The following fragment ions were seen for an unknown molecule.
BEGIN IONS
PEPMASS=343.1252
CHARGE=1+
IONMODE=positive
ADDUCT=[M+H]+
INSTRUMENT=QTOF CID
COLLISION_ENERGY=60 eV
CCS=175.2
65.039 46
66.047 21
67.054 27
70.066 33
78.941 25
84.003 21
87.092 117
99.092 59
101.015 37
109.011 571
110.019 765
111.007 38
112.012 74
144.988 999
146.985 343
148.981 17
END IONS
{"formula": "C16H23ClN2O2S", "groups": "amide, tertiary amine, piperazine, thiophene, aryl chloride", "smiles": "c1(C(C)C(=O)N2CCN(C3CCOCC3)CC2)ccc(Cl)s1"}
